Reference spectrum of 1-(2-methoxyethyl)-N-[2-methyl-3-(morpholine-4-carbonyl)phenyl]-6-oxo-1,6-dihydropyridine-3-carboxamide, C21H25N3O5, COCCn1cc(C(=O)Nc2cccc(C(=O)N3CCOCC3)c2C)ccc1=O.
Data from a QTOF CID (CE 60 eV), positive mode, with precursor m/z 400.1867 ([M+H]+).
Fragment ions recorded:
strong (>30%): 120.0450 121.0524 122.0243 148.0399 160.0399 180.0658
medium (5-30%): 78.0340 94.0285 104.0497 122.0601 132.0449 154.0655 182.0598 197.0720 209.0715 210.0558 225.0669 237.0676 253.0972 281.0919
